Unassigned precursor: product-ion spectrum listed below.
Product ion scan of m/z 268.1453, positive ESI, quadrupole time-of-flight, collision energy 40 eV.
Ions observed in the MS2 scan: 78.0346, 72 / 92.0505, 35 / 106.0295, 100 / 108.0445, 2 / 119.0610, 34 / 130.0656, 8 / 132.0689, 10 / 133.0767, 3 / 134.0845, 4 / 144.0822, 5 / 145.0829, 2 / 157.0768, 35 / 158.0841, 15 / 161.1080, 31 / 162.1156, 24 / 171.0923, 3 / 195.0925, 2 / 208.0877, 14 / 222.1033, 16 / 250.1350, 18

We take [M+H]+, so the intact neutral weighs 268.1453 - 1.0073 = 267.1380 Da.
Mass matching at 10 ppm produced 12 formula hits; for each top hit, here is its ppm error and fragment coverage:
C13H18FN3O2 -1.1 ppm, 71%
C14H22NO2P -3.0 ppm, 42%
C16H17N3O +3.2 ppm, 90%
C9H14FN9 +9.0 ppm, 63%
C13H21N3OS -9.4 ppm, 70%
Formula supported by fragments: C16H17N3O, +3.2 ppm, RDBE 10.
Subformula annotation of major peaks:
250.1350 C16H16N3+, loss of water (H2O)
222.1033 C14H12N3+, loss of C2H6O
162.1156 C10H14N2+, loss of C6H4NO
161.1080 C10H13N2+, loss of C6H5NO
157.0768 C10H9N2+, loss of C6H9NO
119.0610 C7H7N2+, loss of C9H11NO
106.0295 C6H4NO+, loss of C10H14N2
92.0505 C6H6N+, loss of C10H12N2O
78.0346 C5H4N+, loss of C11H14N2O
Correct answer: c1cccc(NC(=O)c2cccnc2)c1N1CCCC1 with formula C16H17N3O
